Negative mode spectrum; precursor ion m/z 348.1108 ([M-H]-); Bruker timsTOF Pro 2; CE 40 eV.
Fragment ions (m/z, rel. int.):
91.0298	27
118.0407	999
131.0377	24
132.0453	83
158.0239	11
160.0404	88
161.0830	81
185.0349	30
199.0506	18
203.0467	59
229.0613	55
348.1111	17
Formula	C18H15N5O3
Smiles	N#Cc1cccnc1NCCNC(=O)c1ccc(-c2ccco2)[nH]c1=O
